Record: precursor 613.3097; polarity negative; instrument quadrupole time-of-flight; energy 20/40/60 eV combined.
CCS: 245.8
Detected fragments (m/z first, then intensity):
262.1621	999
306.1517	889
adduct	[2M-H]-
formula	C17H22FNO3
rdbe	7
